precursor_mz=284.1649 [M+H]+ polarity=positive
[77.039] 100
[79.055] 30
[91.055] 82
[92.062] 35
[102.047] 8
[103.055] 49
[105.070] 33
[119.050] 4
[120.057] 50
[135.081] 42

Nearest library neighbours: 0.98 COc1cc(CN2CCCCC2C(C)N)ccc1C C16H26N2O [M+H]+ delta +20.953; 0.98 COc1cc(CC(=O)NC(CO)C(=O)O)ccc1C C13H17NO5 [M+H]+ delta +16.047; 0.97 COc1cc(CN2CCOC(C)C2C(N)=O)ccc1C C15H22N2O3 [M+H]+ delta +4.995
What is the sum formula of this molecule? C18H21NO2
Which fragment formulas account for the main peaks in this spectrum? 120.057 C8H8O+; 91.055 C7H7+; 77.039 C6H5+
Class-specific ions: 91.055 = benzyl/tropylium; 77.039 = phenyl
Deduced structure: COc1cc(CNC2COc3ccccc3C2)ccc1C
Name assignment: N-[(3-methoxy-4-methylphenyl)methyl]-3,4-dihydro-2H-1-benzopyran-3-amine
MS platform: Bruker timsTOF Pro 2
Collision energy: 60 eV
CCS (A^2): 172.8
